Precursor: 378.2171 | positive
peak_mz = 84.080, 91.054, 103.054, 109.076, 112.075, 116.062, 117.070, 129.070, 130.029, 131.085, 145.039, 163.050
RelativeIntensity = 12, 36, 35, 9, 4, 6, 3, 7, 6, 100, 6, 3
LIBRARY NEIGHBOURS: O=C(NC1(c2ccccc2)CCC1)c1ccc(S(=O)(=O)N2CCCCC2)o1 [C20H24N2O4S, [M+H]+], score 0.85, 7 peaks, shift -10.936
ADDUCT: [M+H]+
NEUTRAL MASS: 377.2103
CANDIDATE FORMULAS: C23H27N3O2 (-1.3 ppm), C14H29FN7O2P (-1.6 ppm), C17H33Cl2N5 (-3.9 ppm), C11H30F2N7O3P (-4.7 ppm); 22 CHNOPSFCl formulas within 5 ppm
FORMULA: C23H27N3O2
PRECURSOR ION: C23H28N3O2+
FRAGMENTS: 131.085 C10H11+; 130.029 C8H4NO+; 129.070 C10H9+; 116.062 C9H8+; 109.076 C6H9N2+; 103.054 C8H7+; 91.054 C7H7+; 84.080 C5H10N+
DIAGNOSTIC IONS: 84.080 = tetrahydropyridinium (piperidine type)
SMILES: Cc1ccc(NC(=O)C2CCCN(C(=O)C3(c4ccccc4)CCC3)C2)nc1
INSTRUMENT: Orbitrap ID-X
COLLISION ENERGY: NCE 60%
